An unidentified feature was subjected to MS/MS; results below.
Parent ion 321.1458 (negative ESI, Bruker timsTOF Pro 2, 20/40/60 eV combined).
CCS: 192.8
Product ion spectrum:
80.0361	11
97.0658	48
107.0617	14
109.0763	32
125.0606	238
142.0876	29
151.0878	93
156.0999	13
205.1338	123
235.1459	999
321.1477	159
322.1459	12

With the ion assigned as [M-H]-, the free molecule has mass 321.1458 + 1.0073 = 322.1531.
Taking C16H22N2O5 from the 39 candidates at 10 ppm (+0.6 ppm error, RDBE 7).
Candidate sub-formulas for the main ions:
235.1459 C13H19N2O2-, loss of C3H2O3
205.1338 C12H17N2O-, loss of C4H4O4
151.0878 C8H11N2O-, loss of C8H10O4
125.0606 C7H9O2-, loss of C9H12N2O3
97.0658 C6H9O-, loss of C10H12N2O4
Observed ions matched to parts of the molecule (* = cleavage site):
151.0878 *c1cc(C2CCN(*)CC2)no1
125.0606 *C(=O)CC1CCCCO1
97.0658 *CC1CCCCO1
Our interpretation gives 3-{1-[2-(oxan-2-yl)acetyl]piperidin-4-yl}-1,2-oxazole-5-carboxylic acid (C16H22N2O5): O=C(O)c1cc(C2CCN(C(=O)CC3CCCCO3)CC2)no1
